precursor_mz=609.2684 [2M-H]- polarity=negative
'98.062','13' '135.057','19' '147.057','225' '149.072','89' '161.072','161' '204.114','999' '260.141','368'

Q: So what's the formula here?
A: C15H19N3O4
Q: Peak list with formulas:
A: 260.141 C14H18N3O2-, 204.114 C11H14N3O-, 147.057 C8H7N2O-
Q: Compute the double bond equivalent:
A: 8
Q: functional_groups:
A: carboxylic acid, amide, aniline nitrogen, benzene ring, piperazine
Q: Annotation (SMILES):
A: CC(C(=O)O)C(=O)N1CCN(c2ccc(C(N)=O)cc2)CC1
Q: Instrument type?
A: Bruker timsTOF Pro 2
Q: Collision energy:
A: 60 eV
Q: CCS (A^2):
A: 225.4
